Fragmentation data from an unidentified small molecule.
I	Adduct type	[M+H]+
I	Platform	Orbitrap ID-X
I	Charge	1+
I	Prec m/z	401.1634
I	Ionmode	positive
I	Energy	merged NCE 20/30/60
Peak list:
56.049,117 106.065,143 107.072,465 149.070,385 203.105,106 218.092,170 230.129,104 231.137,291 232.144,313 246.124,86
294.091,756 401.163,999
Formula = C20H24N4O3S
Groups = aniline nitrogen, sulfonamide, benzene ring
Smiles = Cc1ccc(NS(=O)(=O)c2c(-c3nc(C4CCC4)no3)c(C)n(C)c2C)cc1
